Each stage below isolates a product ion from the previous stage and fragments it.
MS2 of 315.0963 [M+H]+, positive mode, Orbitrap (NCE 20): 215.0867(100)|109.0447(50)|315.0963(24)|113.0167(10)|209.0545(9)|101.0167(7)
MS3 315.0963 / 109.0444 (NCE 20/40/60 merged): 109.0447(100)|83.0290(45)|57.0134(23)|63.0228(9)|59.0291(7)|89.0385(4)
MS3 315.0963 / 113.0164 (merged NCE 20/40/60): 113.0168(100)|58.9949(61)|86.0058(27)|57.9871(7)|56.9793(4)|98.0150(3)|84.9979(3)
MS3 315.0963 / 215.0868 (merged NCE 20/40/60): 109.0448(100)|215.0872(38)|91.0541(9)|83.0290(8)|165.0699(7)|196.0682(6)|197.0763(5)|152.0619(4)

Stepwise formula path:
C17H16FN2OS+, minus C10H10N2OS gives C7H6F+
C17H16FN2OS+, minus C13H11FO gives C4H5N2S+
C17H16FN2OS+, minus C3H4N2S gives C14H12FO+
Question: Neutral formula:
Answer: C17H15FN2OS
Question: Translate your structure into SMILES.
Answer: Fc1ccccc1COc1ccccc1CNc1nccs1
Question: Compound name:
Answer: N-{2-[(2-fluorobenzyl)oxy]benzyl}-N-(1,3-thiazol-2-yl)amine
